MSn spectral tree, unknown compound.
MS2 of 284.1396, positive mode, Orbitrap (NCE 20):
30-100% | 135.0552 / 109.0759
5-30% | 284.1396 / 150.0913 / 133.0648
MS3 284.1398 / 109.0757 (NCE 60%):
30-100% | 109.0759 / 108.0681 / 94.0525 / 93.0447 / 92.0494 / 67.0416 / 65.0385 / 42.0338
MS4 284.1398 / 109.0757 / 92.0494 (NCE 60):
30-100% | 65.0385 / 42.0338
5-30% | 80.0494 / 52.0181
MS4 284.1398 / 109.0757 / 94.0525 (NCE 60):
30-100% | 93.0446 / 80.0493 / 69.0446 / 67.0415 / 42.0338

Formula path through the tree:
C16H18N3O2+, minus C10H9NO2 gives C6H9N2+, minus H3N gives C6H6N+
C16H18N3O2+, minus C10H9NO2 gives C6H9N2+, minus CH3 gives C5H6N2+
ADDUCT	[M+H]+
FORMULA	C16H17N3O2
SMILES	Cc1cnccc1NC(=O)NC1c2ccccc2CC1O
